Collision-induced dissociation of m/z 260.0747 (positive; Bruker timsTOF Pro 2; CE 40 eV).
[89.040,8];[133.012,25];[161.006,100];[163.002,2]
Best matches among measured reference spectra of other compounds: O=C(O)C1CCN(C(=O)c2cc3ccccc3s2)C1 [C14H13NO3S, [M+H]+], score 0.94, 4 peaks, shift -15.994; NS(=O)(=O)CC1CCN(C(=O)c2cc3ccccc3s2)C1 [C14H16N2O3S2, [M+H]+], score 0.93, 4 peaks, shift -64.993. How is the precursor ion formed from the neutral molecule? [M+H-NH3]+. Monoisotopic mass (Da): 276.0932. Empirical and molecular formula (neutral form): C14H16N2O2S. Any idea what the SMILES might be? N(CC(C)(C)C(N)=O)C(=O)c1cc2ccccc2s1.
